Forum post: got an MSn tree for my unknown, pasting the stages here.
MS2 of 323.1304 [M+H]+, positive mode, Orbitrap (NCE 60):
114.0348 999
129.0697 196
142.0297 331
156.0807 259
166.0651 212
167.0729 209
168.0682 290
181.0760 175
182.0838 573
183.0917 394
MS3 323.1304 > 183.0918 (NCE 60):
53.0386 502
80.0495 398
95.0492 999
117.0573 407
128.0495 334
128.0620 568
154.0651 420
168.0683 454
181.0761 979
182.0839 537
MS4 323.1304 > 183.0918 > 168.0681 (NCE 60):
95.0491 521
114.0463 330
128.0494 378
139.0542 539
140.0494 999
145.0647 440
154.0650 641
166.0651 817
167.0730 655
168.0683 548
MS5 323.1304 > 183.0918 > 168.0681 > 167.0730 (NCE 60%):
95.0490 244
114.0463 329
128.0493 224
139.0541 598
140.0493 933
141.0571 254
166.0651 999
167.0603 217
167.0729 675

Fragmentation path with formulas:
C18H16FN4O+ -(C6H5FN2O)-> C12H11N2+ -(CH3)-> C11H8N2+
Q: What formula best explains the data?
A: C18H15FN4O
Q: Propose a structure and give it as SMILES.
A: O=C(c1ccc(F)cn1)N1CCc2c(cnn2-c2ccccc2)C1
